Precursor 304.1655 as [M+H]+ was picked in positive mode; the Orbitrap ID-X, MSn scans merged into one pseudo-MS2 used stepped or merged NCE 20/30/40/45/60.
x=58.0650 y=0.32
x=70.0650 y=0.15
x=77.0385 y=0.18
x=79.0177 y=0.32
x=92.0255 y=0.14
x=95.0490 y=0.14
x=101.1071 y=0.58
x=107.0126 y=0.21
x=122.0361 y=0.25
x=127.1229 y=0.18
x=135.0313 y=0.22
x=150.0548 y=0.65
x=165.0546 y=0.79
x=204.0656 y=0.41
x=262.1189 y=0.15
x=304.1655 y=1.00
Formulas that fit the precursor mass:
C16H21N3O3 (-0.2 ppm), C12H25F3NO2P (+2.4 ppm), C11H22ClN7O (+2.6 ppm), C10H22N7O2P (+3.2 ppm), C11H21F4N3O2 (+4.1 ppm); 12 CHNOPSFCl formulas within 5 ppm
Elemental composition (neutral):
C16H21N3O3
Which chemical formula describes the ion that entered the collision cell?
C16H22N3O3+
Informative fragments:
77.0385 = phenyl; 70.0650 = pyrrolinium (proline/pyrrolidine immonium)
Elucidated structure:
COc1cccc(N2C(=O)CC(N3CCN(C)CC3)C2=O)c1
